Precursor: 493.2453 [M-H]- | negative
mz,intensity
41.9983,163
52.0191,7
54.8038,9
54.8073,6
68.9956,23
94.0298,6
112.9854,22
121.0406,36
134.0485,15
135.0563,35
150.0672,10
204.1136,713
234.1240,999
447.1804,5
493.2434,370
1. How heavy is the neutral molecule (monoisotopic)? 494.2529
2. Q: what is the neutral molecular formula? C27H34N4O5
3. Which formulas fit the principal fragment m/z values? 234.1240 C12H16N3O2-, 204.1136 C11H14N3O-, 41.9983 CNO-
4. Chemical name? NVP-TNKS656
5. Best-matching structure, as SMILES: COc1ccc(C(=O)C2CCN(CC(=O)N(Cc3nc4c(c(=O)[nH]3)COCC4)CC3CC3)CC2)cc1
6. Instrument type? Orbitrap ID-X, MSn scans merged into one pseudo-MS2
7. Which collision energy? merged NCE 20/40/45/60
